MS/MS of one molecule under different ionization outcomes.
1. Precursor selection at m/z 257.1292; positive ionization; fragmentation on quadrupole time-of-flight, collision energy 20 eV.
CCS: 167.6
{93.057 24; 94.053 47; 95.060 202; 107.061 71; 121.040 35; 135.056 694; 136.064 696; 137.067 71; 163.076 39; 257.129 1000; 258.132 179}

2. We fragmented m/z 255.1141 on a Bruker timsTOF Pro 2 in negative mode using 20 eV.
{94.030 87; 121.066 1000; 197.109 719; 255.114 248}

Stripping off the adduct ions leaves 256.1219 from 257.1292 as [M+H]+, 256.1214 from 255.1141 as [M-H]-.
1. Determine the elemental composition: C15H16N2O2
2. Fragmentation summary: from the [M+H]+ precursor, 136.064 C7H8N2O+, 135.056 C7H7N2O+, 107.061 C6H7N2+, 95.060 C5H7N2+, 94.053 C5H6N2+
3. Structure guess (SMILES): Cc1ccc(OCC(=O)Nc2cccnc2)c(C)c1
